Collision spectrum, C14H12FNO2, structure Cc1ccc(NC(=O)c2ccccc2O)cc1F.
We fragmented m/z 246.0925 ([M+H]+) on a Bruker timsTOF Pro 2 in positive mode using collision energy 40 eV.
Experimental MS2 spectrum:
dominant (above 30% of base peak)	111.049	121.029	126.072
intermediate (5-30%)	93.034	106.066
minor (below 5%)	65.039	109.045
